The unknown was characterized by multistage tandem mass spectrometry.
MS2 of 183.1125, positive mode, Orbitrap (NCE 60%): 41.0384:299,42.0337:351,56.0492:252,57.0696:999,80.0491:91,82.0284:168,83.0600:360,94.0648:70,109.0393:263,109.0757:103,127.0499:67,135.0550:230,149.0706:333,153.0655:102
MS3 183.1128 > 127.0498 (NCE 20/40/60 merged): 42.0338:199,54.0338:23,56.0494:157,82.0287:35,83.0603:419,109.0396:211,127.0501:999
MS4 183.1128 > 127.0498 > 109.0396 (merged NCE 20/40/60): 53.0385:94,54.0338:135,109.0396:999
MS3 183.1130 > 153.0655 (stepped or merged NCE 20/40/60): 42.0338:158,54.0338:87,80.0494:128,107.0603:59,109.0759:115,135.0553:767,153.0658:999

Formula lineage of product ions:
C9H15N2O2+ -(C4H8)-> C5H7N2O2+ -(H2O)-> C5H5N2O+
C9H15N2O2+ -(C2H6)-> C7H9N2O2+
- How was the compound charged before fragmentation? [M+H]+
- Neutral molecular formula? C9H14N2O2
- Structure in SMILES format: O=C(O)c1cn(C)nc1C(C)(C)C
